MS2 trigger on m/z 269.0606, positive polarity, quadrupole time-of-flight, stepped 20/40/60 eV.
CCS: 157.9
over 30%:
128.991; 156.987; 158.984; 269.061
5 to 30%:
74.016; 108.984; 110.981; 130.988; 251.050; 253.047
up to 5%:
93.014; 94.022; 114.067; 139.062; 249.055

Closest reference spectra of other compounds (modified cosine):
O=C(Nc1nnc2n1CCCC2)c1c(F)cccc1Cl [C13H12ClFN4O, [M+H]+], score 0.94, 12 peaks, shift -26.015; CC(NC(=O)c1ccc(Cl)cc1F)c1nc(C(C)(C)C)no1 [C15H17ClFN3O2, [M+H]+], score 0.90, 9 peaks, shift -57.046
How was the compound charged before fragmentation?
[M+H]+
MONOISOTOPIC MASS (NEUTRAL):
268.0527
Possible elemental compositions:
C14H11F3S (-0.1 ppm), C6H7F3N6O3 (+0.6 ppm), C11H10ClFN4O (+2.3 ppm), C14H8F4O (+8.2 ppm), C16H12O2S (-9.2 ppm); 39 CHNOPSFCl formulas within 10 ppm
Molecular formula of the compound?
C11H10ClFN4O
For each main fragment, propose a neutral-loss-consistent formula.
156.987 C7H3ClFO+; 128.991 C6H3ClF+; 108.984 C6H2Cl+
Assigned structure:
Cc1nc(NC(=O)c2ccc(F)c(Cl)c2)n(C)n1
Identify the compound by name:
3-chloro-N-(1,3-dimethyl-1H-1,2,4-triazol-5-yl)-4-fluorobenzamide
